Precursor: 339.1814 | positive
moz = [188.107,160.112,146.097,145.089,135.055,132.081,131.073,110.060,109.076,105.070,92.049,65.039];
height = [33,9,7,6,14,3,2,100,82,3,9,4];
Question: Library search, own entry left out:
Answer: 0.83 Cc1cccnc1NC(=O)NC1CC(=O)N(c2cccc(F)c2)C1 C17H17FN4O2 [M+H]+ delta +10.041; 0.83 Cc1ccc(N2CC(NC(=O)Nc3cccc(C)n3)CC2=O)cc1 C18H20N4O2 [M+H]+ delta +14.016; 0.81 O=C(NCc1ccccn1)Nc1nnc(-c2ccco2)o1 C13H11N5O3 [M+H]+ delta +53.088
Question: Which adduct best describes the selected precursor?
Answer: [M+H]+
Question: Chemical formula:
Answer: C19H22N4O2
Question: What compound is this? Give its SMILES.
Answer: Cc1ccc(N2CC(NC(=O)NCc3ccccn3)CC2=O)cc1C
Question: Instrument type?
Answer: Orbitrap ID-X
Question: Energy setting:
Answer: 60% (normalized)
